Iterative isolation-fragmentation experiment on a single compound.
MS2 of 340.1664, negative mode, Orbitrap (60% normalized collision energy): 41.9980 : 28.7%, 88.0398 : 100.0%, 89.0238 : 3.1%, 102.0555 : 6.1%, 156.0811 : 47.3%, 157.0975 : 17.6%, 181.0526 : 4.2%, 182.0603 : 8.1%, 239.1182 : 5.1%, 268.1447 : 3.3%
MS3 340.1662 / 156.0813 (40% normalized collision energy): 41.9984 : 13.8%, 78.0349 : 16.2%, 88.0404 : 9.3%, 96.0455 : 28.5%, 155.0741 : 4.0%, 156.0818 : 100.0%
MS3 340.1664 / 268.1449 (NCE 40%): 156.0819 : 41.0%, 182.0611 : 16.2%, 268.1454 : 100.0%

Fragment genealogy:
C19H22N3O3-, minus C8H12N2O3 gives C11H10N-
C19H22N3O3-, minus C3H4O2 gives C16H18N3O-
adduct	[M-H]-
formula	C19H23N3O3
smiles	COCC(=O)N1CCN(C(=O)c2c[nH]cc2Cc2ccccc2)CC1
